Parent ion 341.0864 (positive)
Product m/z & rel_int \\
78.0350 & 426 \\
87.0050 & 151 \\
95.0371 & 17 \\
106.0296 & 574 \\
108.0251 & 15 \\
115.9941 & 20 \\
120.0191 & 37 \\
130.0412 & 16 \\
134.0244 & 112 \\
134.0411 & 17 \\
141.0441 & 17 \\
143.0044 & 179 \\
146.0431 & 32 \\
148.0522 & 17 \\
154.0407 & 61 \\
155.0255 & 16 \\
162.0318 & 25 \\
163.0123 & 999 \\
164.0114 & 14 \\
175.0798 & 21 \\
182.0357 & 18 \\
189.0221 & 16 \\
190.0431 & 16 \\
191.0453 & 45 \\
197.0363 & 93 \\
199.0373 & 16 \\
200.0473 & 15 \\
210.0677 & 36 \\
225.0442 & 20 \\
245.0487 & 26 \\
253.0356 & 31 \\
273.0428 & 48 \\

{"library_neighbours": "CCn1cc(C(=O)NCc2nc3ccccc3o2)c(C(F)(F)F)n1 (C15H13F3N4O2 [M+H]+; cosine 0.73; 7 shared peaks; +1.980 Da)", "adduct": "[M+H]+", "candidate_formulas": "C9H15ClF2N8S (-1.7 ppm), C14H11F3N4O3 (+2.3 ppm), C13H21FO5S2 (-6.8 ppm), C14H14ClF5N2 (+7.5 ppm); 100 CHNOPSFCl formulas within 10 ppm", "formula": "C14H11F3N4O3", "smiles": "CCn1cc(C(=O)Nc2ccc3oc(=O)[nH]c3c2)c(C(F)(F)F)n1", "instrument": "Bruker timsTOF Pro 2", "collision_energy": "60 eV", "ccs": "175.5"}
